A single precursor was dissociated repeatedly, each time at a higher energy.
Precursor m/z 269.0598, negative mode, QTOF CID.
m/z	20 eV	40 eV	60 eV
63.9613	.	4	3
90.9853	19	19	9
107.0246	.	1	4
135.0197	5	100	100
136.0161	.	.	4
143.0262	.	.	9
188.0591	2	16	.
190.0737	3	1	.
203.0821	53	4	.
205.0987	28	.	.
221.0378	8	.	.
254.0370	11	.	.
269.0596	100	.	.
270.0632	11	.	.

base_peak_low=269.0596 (C11H13N2O4S-); base_peak_high=135.0197 (C6H3N2O2-)
Ion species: [M-H]-
Key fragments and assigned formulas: 254.0370 C10H10N2O4S-, 205.0987 C11H13N2O2-, 203.0821 C11H11N2O2-, 188.0591 C10H8N2O2-, 135.0197 C6H3N2O2-, 90.9853 C2H3O2S-
Deduce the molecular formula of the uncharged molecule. C11H14N2O4S
What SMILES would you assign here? COc1ccc(NC(=O)C2CCS(=O)(=O)C2)cn1
